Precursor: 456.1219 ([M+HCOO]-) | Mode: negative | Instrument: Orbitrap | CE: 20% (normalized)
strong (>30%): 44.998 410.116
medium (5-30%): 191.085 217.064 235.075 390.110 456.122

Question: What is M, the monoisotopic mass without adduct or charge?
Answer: 411.1240
Question: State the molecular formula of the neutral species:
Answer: C16H21F4N3O3S
Question: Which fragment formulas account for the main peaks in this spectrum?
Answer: 410.116 C16H20F4N3O3S-, 390.110 C16H19F3N3O3S-, 191.085 C7H15N2O2S-
Question: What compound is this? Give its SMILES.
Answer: CCS(=O)(=O)N1CCC(NC(=O)NCc2ccc(F)cc2C(F)(F)F)CC1
